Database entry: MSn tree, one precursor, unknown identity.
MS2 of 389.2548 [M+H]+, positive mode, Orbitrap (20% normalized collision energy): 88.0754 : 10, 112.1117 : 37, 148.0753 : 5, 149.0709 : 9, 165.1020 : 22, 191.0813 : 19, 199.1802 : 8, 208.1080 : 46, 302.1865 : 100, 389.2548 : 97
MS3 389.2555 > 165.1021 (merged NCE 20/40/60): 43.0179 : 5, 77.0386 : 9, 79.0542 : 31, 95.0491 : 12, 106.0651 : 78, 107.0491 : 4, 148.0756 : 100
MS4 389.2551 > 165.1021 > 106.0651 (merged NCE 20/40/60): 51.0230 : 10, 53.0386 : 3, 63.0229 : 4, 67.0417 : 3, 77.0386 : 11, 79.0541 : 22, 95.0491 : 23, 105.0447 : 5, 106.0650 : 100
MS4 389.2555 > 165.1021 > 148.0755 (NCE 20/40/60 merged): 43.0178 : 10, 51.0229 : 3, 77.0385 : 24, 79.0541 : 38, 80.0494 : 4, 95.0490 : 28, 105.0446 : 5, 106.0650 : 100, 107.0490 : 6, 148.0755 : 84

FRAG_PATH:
C21H33N4O3+ -(C12H20N2O2)-> C9H13N2O+ -(C2H5NO)-> C7H8N+
C21H33N4O3+ -(C12H20N2O2)-> C9H13N2O+ -(H3N)-> C9H10NO+
Q: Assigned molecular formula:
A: C21H32N4O3
Q: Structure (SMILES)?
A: CC(=O)Nc1cccc(CNC(=O)NCC2(N3CCOCC3)CCCCC2)c1
